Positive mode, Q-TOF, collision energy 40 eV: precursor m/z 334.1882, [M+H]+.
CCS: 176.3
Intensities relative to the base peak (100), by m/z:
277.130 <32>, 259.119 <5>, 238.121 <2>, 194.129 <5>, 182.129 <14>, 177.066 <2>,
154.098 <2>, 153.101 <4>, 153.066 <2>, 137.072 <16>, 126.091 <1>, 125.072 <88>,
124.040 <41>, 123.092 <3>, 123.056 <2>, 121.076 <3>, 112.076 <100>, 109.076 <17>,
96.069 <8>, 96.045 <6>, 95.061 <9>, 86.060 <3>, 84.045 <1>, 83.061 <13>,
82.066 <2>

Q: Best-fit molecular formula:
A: C16H23N5O3
Q: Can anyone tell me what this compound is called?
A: 5-ethyl-N-{[(2S,3S)-4-methyl-3-(1-methyl-1H-imidazol-5-yl)morpholin-2-yl]methyl}-1,3-oxazole-4-carboxamide
Q: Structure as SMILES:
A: CCc1ocnc1C(=O)NCC1OCCN(C)C1c1cncn1C
